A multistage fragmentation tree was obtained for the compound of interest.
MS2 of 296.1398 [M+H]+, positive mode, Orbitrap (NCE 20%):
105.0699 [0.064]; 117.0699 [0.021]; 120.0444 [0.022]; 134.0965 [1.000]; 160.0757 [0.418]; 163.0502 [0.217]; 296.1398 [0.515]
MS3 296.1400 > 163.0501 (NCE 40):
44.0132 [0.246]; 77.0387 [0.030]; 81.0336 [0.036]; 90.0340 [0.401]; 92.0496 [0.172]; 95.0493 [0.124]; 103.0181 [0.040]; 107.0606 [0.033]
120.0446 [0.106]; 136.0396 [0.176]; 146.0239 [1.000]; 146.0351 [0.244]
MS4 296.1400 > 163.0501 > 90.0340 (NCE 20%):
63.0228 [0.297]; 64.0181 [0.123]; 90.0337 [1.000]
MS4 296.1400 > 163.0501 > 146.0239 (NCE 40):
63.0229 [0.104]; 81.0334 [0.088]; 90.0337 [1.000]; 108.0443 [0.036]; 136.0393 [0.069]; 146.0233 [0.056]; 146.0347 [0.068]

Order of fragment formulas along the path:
C17H18N3O2+ -(C9H11N)-> C8H7N2O2+ -(C2H3NO2)-> C6H4N+
C17H18N3O2+ -(C9H11N)-> C8H7N2O2+ -(H3N)-> C8H4NO2+
{"formula": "C17H17N3O2", "smiles": "NC(=O)c1ccc(NC(=O)N2CCc3ccccc3C2)cc1"}
